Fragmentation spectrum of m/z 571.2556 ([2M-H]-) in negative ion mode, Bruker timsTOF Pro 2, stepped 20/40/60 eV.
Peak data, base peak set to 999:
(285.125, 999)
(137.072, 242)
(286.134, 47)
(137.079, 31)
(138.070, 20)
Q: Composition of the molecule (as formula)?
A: C16H18N2O3
Q: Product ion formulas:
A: 285.125 C16H17N2O3-; 137.072 C7H9N2O-
Q: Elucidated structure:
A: Cc1ccc(C(=O)NC(CC(=O)O)c2ccccc2)n1C
Q: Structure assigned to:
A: 3-[(1,5-dimethyl-1H-pyrrol-2-yl)formamido]-3-phenylpropanoic acid
